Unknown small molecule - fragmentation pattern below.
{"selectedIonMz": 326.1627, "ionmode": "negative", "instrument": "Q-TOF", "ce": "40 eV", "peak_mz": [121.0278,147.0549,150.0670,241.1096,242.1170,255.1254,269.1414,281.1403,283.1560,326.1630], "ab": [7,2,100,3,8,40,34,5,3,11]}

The [M-H]- assignment implies a neutral mass of 326.1627 + 1.0073 = 327.1700 Da.
Mass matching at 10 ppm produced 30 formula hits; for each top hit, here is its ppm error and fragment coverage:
C17H21N5O2 +1.4 ppm, 100%
C12H22ClN9 +4.0 ppm, 96%
C16H25NO6 +5.5 ppm, 96%
C15H20F3N5 +8.9 ppm, 96%
The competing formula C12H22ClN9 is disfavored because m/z 281.1403, explained by C17H21N5O2 as C16H17N4O-, is not a subformula ion of it.
Scoring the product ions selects C17H21N5O2 (mass error +1.4 ppm, RDBE 10).
Sub-formulas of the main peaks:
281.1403 C16H17N4O-, loss of formamide (or NH3 + CO) (CH3NO)
269.1414 C15H17N4O-, loss of C2H3NO
255.1254 C14H15N4O-, loss of C3H5NO
150.0670 C7H8N3O-, loss of C10H12N2O
Fragments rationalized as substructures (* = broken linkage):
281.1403 *CCCN(*)c1cccc(C(=O)Nc2cc(CCC)[nH]n2)c1
269.1414 *CCN(*)c1cccc(C(=O)Nc2cc(CCC)[nH]n2)c1
255.1254 *CN(*)c1cccc(C(=O)Nc2cc(CCC)[nH]n2)c1
150.0670 *C(=O)Nc1cc(CCC)[nH]n1
Note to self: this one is CCCc1cc(NC(=O)c2cccc(N3CCCNC3=O)c2)n[nH]1, C17H21N5O2.
